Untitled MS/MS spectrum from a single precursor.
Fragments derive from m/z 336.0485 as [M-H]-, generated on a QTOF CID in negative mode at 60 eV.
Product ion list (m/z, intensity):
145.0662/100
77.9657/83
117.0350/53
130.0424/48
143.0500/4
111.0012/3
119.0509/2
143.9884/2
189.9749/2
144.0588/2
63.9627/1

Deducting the [M-H]- adduct from the precursor gives 336.0485 + 1.0073 = 337.0558 Da.
Even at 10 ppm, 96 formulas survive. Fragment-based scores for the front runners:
C14H15N3O3S2 +0.9 ppm, 100%
C7H12F4N5O4P -1.6 ppm, 100%
C10H11F3N5O3P +1.8 ppm, 100%
C11H16FN3O4S2 -2.5 ppm, 100%
Rather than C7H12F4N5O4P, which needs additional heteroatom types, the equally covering C14H15N3O3S2 is selected (+0.9 ppm, RDBE 9).
Interpreting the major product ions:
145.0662 C10H9O-, loss of C4H5N3O2S2
143.0500 C10H7O-, loss of C4H7N3O2S2
117.0350 C8H5O-, loss of C6H9N3O2S2
111.0012 C4H3N2S-, loss of C10H11NO3S
77.9657 NO2S-, loss of C14H14N2OS
Cleaved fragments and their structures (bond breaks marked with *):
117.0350 *C=C(*)c1ccc(O)cc1
77.9657 *S(N)(=O)=O
Confirmed: NS(=O)(=O)c1cnc(N2CC=C(c3ccc(O)cc3)CC2)s1 (C14H15N3O3S2).
